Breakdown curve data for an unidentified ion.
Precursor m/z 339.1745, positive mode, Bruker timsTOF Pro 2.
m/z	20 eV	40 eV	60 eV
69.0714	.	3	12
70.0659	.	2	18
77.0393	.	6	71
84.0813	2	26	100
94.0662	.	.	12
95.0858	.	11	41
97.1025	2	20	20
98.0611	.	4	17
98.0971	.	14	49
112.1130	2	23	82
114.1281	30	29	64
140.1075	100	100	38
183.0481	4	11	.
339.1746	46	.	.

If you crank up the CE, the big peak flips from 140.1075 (C8H14NO+) to 84.0813 (C5H10N+).
Question: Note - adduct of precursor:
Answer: [M+H]+
Question: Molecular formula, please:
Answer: C17H26N2O3S
Question: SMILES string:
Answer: CCC1CCCN(C(=O)NCCCS(=O)(=O)c2ccccc2)C1
